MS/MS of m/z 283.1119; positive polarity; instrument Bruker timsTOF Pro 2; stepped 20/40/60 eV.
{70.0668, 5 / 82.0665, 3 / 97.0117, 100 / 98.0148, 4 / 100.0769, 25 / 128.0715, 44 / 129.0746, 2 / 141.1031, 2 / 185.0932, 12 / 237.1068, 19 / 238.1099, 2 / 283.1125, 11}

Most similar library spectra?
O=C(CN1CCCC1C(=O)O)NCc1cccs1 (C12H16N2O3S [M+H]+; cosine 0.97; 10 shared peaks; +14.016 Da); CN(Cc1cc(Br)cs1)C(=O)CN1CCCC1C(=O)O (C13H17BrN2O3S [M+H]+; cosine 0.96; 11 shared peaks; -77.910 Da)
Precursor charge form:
[M+H]+
Elemental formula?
C13H18N2O3S
Annotate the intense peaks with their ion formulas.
237.1068 C12H17N2OS+, 185.0932 C8H13N2O3+, 128.0715 C6H10NO2+, 100.0769 C5H10NO+, 97.0117 C5H5S+, 82.0665 C5H8N+, 70.0668 C4H8N+
Output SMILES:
CN(Cc1cccs1)C(=O)CN1CCCC1C(=O)O
